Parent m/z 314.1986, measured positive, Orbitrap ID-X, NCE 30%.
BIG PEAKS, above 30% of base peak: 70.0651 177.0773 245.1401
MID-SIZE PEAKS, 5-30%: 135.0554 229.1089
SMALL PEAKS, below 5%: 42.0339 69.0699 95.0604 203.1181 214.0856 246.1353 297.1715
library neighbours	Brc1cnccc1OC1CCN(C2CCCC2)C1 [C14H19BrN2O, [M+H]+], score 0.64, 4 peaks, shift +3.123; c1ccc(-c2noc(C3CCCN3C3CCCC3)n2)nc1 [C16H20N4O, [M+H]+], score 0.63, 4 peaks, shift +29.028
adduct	[M+H]+
formula	C17H23N5O
smiles	C1CCCC1N(C)c1cc(-c2nc(C3(N)CCC3)no2)ccn1
